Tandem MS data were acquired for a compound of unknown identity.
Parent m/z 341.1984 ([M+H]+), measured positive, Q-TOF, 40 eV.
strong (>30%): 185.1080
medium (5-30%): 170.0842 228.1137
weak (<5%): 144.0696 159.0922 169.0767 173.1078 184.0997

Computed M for [M+H]+: 341.1984 - 1.0073 = 340.1911
36 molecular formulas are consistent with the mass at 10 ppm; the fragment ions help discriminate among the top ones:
C19H24N4O2 +3.5 ppm, 100%
C11H28N6O4S +5.4 ppm, 96%
C12H21FN10O +8.1 ppm, 99%
Rather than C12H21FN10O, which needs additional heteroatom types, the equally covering C19H24N4O2 is selected (+3.5 ppm, RDBE 10).
Assign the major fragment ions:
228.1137 C13H14N3O+, loss of C6H11NO
185.1080 C12H13N2+, loss of C7H12N2O2
184.0997 C12H12N2+, loss of C7H13N2O2
170.0842 C11H10N2+, loss of C8H15N2O2
Substructure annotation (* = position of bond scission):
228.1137 *C(=O)NCc1ccc2c(c1)nc(C1CC1)n2C
185.1080 *Cc1ccc2c(c1)nc(C1CC1)n2C
184.0997 *Cc1ccc2c(c1)nc(C1CC1)n2C
170.0842 *c1ccc2c(c1)nc(C1CC1)n2C
The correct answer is N1-[(2-cyclopropyl-1-methyl-1H-1,3-benzodiazol-5-yl)methyl]-N'1,N'1-dimethylcyclopropane-1,1-dicarboxamide, C19H24N4O2, SMILES CN(C)C(=O)C1(C(=O)NCc2ccc3c(c2)nc(C2CC2)n3C)CC1.
